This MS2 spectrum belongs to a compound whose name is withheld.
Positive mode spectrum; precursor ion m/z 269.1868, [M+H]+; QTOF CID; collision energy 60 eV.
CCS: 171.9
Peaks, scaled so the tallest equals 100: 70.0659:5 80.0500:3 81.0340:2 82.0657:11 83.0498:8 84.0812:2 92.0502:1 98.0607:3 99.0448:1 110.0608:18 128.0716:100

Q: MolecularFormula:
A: C14H24N2O3
Q: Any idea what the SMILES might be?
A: CC1CCC(NC(=O)CN2CCC(C(=O)O)C2)CC1
Q: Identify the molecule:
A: 1-{[(4-methylcyclohexyl)carbamoyl]methyl}pyrrolidine-3-carboxylic acid
